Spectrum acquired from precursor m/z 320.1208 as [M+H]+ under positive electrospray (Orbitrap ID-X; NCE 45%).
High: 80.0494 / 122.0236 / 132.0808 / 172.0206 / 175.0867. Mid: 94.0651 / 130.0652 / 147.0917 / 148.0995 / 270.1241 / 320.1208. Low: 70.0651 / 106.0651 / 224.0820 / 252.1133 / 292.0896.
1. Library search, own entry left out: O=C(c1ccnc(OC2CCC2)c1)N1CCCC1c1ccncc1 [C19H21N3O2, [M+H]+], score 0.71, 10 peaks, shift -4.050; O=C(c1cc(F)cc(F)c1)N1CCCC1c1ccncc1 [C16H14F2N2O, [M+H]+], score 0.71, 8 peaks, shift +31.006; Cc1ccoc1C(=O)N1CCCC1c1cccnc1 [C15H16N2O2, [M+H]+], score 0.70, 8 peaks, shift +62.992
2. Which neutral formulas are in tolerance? C16H15F2N3O2 (+0.9 ppm), C13H19ClF5N (+2.8 ppm), C8H19F2N5O4S (+3.0 ppm), C8H22FN5O3S2 (-4.0 ppm), C11H15F6N3O (+5.0 ppm); 27 CHNOPSFCl formulas within 5 ppm
3. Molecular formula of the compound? C16H15F2N3O2
4. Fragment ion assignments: 270.1241 C15H16N3O2+; 175.0867 C10H11N2O+; 172.0206 C7H4F2NO2+; 147.0917 C9H11N2+; 132.0808 C9H10N+; 130.0652 C9H8N+; 122.0236 C6H4NO2+; 80.0494 C5H6N+
5. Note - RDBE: 10
6. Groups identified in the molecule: amide; pyridine; pyrrolidine
7. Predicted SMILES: O=C(c1ccc(OC(F)F)nc1)N1CCCC1c1ccncc1
